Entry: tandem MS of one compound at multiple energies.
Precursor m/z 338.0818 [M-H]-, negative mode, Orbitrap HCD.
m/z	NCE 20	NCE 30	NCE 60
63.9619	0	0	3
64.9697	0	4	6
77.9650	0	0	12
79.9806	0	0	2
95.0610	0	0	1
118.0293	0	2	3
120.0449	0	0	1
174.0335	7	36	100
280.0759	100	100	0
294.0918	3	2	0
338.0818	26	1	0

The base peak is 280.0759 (C12H14N3O3S-) when the collision energy is low and 174.0335 (C5H8N3O2S-) when it is high.
Question: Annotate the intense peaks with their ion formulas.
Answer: 280.0759 C12H14N3O3S-, 174.0335 C5H8N3O2S-, 77.9650 NO2S-
Question: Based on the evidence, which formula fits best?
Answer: C14H17N3O5S
Question: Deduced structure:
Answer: Cc1cnn(C)c1S(=O)(=O)NCc1cccc(OCC(=O)O)c1
